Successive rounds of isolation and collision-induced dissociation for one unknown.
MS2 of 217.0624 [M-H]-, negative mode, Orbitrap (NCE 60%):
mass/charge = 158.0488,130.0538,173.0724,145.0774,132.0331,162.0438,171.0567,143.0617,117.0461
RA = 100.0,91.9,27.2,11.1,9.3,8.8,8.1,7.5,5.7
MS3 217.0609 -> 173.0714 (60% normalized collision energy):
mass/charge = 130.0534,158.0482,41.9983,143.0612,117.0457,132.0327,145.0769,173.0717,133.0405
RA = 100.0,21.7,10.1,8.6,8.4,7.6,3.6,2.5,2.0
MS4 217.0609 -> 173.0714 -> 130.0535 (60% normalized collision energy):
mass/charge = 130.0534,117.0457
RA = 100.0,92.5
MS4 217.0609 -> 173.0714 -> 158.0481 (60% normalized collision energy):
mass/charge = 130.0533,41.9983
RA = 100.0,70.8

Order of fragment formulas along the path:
C11H9N2O3- -(CO2)-> C10H9N2O- -(C2H3O)-> C8H6N2-
C11H9N2O3- -(CO2)-> C10H9N2O- -(CH3)-> C9H6N2O-
formula: C11H10N2O3
smiles: O=C(O)CCc1nc2ccccc2[nH]c1=O
